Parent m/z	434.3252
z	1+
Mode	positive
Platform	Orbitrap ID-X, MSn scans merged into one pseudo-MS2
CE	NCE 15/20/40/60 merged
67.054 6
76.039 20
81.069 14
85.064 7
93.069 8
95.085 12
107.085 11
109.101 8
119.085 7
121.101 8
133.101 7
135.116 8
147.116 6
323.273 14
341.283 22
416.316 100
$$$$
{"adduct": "[M+H]+", "neutral_losses": "H2O (water) to 416.316", "formula": "C26H43NO4", "smiles": "CC(CCC(=O)NCC(=O)O)C1CCC2C3CCC4CC(O)CCC4(C)C3CCC12C", "name": "Glycolithocholic acid", "main_genus": "Homo"}
